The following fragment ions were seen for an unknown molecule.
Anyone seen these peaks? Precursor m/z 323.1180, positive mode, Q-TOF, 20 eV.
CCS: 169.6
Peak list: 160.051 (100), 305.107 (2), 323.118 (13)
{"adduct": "[M+H]+", "fragments": "160.051 C8H6N3O+", "formula": "C14H18N4O3S", "groups": "amide, sulfone, pyrazole, pyrimidine", "smiles": "Cc1nn2cccnc2c1C(=O)NCC1(S(C)(=O)=O)CCC1"}
